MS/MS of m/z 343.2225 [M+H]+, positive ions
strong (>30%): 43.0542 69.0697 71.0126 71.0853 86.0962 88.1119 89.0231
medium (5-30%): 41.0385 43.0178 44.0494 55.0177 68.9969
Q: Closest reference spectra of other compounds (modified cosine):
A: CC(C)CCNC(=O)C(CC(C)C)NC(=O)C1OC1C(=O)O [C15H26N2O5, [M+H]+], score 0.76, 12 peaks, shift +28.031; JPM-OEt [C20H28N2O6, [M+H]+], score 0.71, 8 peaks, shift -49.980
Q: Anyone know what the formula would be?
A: C17H30N2O5
Q: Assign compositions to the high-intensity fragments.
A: 89.0231 C3H5O3+; 88.1119 C5H14N+; 86.0962 C5H12N+; 71.0853 C5H11+; 71.0126 C3H3O2+
Q: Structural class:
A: Organoheterocyclic compounds > Epoxides > Oxirane carboxylic acids and derivatives
Q: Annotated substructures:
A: ester; amide; epoxide
Q: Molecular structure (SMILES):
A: N(C(=O)C1OC1C(=O)OCC)C(CC(C)C)C(=O)NCCC(C)C
Q: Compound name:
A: Aloxistatin
Q: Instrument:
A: Orbitrap ID-X
Q: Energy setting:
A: NCE 60%
